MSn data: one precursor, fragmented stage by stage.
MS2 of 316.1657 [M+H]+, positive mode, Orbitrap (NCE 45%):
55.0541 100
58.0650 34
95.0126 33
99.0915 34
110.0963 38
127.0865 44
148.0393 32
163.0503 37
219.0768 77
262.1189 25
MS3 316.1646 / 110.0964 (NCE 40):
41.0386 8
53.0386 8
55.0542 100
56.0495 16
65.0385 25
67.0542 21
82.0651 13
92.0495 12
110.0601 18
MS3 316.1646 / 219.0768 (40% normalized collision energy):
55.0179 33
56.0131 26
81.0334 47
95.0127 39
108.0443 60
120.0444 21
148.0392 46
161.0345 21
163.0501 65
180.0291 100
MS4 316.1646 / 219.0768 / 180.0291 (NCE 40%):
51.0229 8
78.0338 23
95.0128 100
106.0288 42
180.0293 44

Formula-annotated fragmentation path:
C17H22N3O3+, minus C10H10N2O3 gives C7H12N+
C17H22N3O3+, minus C6H11N gives C11H11N2O3+
- Give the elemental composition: C17H21N3O3
- SMILES: O=C(c1cc(-c2ccco2)on1)N1CCCN(C2CCC2)CC1
- Best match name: (4-cyclobutyl-1,4-diazepan-1-yl)(5-(furan-2-yl)isoxazol-3-yl)methanone
